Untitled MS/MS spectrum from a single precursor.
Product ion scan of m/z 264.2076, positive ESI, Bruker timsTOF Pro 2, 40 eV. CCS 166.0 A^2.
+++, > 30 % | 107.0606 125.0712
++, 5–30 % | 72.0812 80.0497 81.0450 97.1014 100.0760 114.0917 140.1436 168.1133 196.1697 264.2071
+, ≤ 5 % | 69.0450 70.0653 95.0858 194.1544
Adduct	[M+H]+
Formula	C15H25N3O
Groups	tertiary amine; morpholine; pyrazole
Smiles	c1cnn(CC2CN(CC3CCCCC3)CCO2)c1
